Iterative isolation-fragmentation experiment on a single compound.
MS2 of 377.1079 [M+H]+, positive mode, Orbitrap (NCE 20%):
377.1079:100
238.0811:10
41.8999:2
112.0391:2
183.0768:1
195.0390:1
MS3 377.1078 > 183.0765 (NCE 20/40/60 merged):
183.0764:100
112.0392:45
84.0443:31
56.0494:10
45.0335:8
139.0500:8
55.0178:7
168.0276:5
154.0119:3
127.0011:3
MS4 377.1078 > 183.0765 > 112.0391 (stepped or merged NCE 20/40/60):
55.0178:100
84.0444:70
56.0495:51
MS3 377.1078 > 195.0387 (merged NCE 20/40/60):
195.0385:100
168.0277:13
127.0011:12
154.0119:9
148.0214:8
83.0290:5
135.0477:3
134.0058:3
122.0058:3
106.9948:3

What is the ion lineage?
C17H18FN4O3S+ -(C9H7FN2S)-> C8H11N2O3+ -(C3H5NO)-> C5H6NO2+
C17H18FN4O3S+ -(C8H10N2O3)-> C9H8FN2S+
{"formula": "C17H17FN4O3S", "smiles": "O=C(CN1C(=O)CCC1=O)N1CCN(c2nc3c(F)cccc3s2)CC1"}
